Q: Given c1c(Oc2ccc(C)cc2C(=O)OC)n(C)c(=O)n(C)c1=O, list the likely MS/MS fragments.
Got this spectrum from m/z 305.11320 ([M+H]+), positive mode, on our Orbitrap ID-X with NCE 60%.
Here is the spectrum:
Ion m/z	55.01751	72.04391	82.02824	91.05376	107.04877	114.05446	135.04350	171.07605
Intensity	3	16	100	7	2	8	58	2
annotation	-	-	-	C7H7+	C7H7O+	-	C8H7O2+	-
